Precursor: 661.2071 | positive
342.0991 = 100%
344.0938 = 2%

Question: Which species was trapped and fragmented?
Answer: [2M+Na]+
Question: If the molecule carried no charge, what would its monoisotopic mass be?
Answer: 319.1088
Question: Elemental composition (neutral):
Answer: C16H18ClN3O2
Question: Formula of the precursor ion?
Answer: C32H36Cl2N6NaO4+
Question: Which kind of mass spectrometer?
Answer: Bruker timsTOF Pro 2
Question: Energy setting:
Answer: 60 eV
Question: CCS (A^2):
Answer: 261.6
